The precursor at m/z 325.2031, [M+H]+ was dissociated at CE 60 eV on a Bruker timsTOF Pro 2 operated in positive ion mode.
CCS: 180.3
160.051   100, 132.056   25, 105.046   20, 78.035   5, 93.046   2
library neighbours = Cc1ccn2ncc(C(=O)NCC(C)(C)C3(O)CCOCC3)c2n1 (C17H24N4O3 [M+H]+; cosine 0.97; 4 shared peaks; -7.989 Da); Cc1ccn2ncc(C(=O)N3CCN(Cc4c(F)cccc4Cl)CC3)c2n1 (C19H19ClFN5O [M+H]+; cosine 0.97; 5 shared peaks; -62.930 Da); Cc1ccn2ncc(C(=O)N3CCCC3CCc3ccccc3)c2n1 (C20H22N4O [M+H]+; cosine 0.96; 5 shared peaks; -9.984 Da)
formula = C19H24N4O
fragments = 160.051 C8H6N3O+; 132.056 C7H6N3+; 78.035 C5H4N+
smiles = Cc1ccn2ncc(C(=O)N(CC3CC4C=CC3C4)C(C)C)c2n1
